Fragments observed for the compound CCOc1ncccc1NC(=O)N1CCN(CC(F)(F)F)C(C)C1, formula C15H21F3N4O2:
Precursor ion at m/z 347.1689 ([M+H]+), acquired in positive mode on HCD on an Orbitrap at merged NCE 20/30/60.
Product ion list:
       M/Z     I(rel)        ion
--------------------------------
    42.034          2     C2H4N+
    58.065          9     C3H8N+
    70.028          5    C3H4NO+
    81.044          7    C4H5N2+
    84.081          3    C5H10N+
   106.046          4   C4H6F2N+
   109.039         12   C5H5N2O+
   126.052         11   C4H7F3N+
   137.034        100  C6H5N2O2+
   140.068          2   C5H9F3N+
   153.063          2  C5H8F3N2+
   165.066         79  C8H9N2O2+
   167.079          3 C6H10F3N2+
   183.110         63 C7H14F3N2+
   209.090         15 C8H12F3N2O+
   347.169          4 C15H22F3N4O2+
